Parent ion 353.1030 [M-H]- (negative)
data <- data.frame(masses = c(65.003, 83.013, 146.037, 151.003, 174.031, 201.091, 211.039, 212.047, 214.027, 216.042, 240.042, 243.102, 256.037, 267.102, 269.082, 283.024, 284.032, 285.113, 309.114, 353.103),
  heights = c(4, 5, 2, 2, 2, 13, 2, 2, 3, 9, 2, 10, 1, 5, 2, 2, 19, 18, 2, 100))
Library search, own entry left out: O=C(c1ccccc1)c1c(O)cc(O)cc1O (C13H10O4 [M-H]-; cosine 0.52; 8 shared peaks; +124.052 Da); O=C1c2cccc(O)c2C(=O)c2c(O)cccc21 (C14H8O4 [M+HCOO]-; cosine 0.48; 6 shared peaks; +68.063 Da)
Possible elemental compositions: C20H18O6 (-0.2 ppm), C12H23Cl2F3N2O2 (+4.0 ppm), C11H23ClF3N2O3P (+4.5 ppm); 52 CHNOPSFCl formulas within 5 ppm
Based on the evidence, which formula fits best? C20H18O6
Telltale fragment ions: 151.003 = flavonoid A-ring RDA ion (1,3A-)
What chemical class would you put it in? Isoflavonoids
Biosynthetic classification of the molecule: Shikimates and Phenylpropanoids / Isoflavonoids / Isoflavones
Proposed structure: CC(C)=CCc1c(O)ccc(-c2coc3cc(O)cc(O)c3c2=O)c1O
What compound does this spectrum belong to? Licoisoflavone A
Documented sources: Lupinus albus, Sophora moorcroftiana, Lupinus angustifolius, Glycyrrhiza uralensis and 6 more
Instrument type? Orbitrap ID-X
Which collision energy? merged NCE 20/45/60
